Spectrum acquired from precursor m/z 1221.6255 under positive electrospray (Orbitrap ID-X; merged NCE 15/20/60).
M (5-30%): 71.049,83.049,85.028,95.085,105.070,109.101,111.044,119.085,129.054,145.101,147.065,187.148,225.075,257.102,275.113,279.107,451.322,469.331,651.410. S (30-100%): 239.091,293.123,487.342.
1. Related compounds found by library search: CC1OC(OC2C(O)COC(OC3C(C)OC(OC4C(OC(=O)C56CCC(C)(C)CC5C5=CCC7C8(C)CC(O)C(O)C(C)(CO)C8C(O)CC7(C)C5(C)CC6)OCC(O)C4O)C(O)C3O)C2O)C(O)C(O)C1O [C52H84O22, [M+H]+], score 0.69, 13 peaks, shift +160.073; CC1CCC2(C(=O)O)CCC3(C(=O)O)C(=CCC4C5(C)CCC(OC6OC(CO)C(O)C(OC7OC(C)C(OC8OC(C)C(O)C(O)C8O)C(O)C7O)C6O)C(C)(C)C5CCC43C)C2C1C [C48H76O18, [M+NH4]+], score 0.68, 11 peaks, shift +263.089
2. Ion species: [M+H]+
3. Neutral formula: C59H96O26
4. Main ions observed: 293.123 C12H21O8+, 239.091 C12H15O5+, 111.044 C6H7O2+, 85.028 C4H5O2+, 83.049 C5H7O+
5. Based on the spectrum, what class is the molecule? Terpene glycosides
6. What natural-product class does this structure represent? Terpenoids; Triterpenoids; Oleanane triterpenoids
7. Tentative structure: CC1OC(OC2C(O)COC(OC3C(C)OC(OC4C(OC(=O)C56CCC(C)(C)CC5C5=CCC7C8(C)CC(O)C(OC9OC(C)C(O)C(O)C9O)C(C)(CO)C8CCC7(C)C5(C)CC6O)OC(C)C(O)C4O)C(O)C3O)C2O)C(O)C(O)C1O
8. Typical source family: Asteraceae
